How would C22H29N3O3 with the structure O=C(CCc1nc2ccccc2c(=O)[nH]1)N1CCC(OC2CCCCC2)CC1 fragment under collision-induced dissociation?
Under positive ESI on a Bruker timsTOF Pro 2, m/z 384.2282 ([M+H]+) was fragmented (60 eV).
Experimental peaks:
84.0807 (6, C5H10N+), 92.0497 (3, C6H6N+), 120.0446 (4, C7H6NO+), 130.0655 (7), 132.0447 (8), 155.0607 (5, C10H7N2+), 173.0716 (100, C10H9N2O+), 201.0664 (25, C11H9N2O2+)
